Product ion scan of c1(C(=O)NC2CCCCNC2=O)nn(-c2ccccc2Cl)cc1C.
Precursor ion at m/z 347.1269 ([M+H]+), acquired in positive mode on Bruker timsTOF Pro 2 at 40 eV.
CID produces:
m/z;intensità;assegnazione
84.081;34;C5H10N+
112.076;4;C6H10NO+
155.061;9;C10H7N2+
218.048;12;C11H9ClN3+
219.032;100;C11H8ClN2O+
